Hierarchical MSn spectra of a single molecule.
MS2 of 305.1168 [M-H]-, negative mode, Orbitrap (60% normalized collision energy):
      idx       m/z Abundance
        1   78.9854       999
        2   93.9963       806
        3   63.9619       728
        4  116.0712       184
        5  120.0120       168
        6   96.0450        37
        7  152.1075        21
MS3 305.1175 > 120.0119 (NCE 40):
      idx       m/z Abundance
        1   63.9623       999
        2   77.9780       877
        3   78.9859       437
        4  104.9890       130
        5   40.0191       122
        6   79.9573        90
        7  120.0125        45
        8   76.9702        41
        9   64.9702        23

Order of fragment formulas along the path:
C12H21N2O5S- -(C9H15NO3)-> C3H6NO2S-
Formula: C12H22N2O5S
Smiles: CCCN(CC(=O)O)C(=O)C1CCN(S(C)(=O)=O)CC1
